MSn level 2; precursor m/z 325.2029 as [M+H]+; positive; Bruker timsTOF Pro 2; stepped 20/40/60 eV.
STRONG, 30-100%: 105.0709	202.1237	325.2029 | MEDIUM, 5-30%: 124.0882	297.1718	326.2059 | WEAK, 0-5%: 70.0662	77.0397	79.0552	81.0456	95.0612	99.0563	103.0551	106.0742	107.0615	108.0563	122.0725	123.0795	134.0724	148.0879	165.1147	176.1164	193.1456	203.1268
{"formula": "C19H24N4O", "smiles": "Cc1ccc(CC(=O)N2CCC(N(C)Cc3ncccn3)C2)cc1", "name": "1-(3-{methyl[(pyrimidin-2-yl)methyl]amino}pyrrolidin-1-yl)-2-(4-methylphenyl)ethan-1-one"}
